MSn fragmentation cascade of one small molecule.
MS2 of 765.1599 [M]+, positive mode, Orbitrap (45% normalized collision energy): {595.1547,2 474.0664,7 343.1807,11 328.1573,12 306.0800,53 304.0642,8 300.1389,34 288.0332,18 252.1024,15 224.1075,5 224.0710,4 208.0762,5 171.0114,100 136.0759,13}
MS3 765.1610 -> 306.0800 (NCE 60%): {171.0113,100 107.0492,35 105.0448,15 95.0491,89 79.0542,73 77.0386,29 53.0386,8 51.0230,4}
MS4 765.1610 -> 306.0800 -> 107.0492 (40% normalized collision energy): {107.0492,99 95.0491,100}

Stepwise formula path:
C37H37N2O10S3+ -(C22H21NO6S2)-> C15H16NO4S+
FORMULA	C37H37N2O10S3+
CLASS	Benzene and substituted derivatives / Phenylmethylamines
SMILES	c1ccc(S(=O)(=O)O)cc1C[N+](CC)=C1C=CC(=C(c2ccc(N(CC)Cc3cccc(S(=O)(=O)O)c3)cc2)c2ccc(O)cc2S(=O)(=O)O)C=C1
